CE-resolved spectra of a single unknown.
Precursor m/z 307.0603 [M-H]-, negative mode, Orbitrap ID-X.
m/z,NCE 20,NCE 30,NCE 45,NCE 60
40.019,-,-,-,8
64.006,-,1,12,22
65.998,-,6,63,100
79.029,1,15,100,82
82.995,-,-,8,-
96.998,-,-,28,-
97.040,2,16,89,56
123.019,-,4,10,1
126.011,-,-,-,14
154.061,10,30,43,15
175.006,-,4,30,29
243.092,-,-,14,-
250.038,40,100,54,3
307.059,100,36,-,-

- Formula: C13H13ClN4O3
- Structure, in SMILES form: Cn1c(NC(=O)Nc2cccc(Cl)c2)cc(=O)n(C)c1=O
- Common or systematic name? N-(3-chlorophenyl)-N'-(1,3-dimethyl-2,6-dioxo-1,2,3,6-tetrahydro-4-pyrimidinyl)urea
